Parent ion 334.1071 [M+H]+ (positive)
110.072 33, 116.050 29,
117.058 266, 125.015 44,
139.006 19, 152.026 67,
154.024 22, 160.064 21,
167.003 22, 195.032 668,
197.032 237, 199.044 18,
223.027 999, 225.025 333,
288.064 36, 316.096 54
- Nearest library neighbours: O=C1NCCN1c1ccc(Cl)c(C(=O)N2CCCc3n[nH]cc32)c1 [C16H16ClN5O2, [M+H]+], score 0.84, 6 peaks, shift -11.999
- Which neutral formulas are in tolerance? C15H16ClN5O2 (+1.7 ppm), C14H21Cl2N3O2 (-3.8 ppm), C11H24ClNO6S (-4.4 ppm); 74 CHNOPSFCl formulas within 10 ppm
- Based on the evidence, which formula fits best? C15H16ClN5O2
- Anything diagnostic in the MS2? 125.015 = chlorobenzyl
- Which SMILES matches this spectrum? CCn1cc(NC(=O)c2cc(N3CCNC3=O)ccc2Cl)cn1
- Instrument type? Bruker timsTOF Pro 2
- CE: 40 eV
- CCS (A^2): 185.2
